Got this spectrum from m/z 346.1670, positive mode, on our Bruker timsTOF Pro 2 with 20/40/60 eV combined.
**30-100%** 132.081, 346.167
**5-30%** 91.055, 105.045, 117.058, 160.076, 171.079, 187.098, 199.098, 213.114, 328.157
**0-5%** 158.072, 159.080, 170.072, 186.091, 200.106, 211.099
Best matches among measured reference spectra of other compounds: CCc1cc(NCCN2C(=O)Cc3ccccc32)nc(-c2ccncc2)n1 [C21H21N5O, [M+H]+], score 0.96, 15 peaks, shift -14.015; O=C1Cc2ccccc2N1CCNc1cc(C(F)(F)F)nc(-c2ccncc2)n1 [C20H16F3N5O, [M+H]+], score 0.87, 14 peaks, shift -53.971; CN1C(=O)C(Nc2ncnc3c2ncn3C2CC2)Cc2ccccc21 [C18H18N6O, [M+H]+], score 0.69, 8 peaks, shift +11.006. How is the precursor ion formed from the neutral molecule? [M+H]+. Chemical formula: C20H19N5O. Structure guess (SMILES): Cc1cc(NCCN2C(=O)Cc3ccccc32)nc(-c2ccncc2)n1.
